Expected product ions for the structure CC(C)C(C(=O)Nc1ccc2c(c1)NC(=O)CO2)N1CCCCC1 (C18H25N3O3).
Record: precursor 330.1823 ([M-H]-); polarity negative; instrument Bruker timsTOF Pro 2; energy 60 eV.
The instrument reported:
+++, above 30% of base peak: 175.0134 162.0424 161.0345 148.0269 133.0400 121.0405 120.0325 91.0298
++, 5-30%: 135.0565 134.0492 132.0317 105.0219
Ion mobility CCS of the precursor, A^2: 186.7
